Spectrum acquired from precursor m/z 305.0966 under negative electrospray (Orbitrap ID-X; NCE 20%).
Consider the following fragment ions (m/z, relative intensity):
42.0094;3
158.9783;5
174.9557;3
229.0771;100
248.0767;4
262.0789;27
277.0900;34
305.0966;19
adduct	[M-H]-
formula	C16H11FN6
groups	benzene ring; pyridine; aryl fluoride
smiles	Nc1c(-c2nnnn2-c2ccc(F)cc2)cnc2ccccc12
